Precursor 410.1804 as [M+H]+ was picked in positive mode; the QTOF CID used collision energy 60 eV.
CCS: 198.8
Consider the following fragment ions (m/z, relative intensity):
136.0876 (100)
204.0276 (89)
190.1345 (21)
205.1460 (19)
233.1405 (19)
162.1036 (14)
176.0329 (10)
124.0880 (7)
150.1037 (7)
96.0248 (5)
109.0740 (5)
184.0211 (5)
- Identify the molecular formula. C19H22F3N5O2
- Deduced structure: C(F)(F)(F)COc1ncccc1C(=O)NC1CCN(c2cc(CC)ncn2)CC1
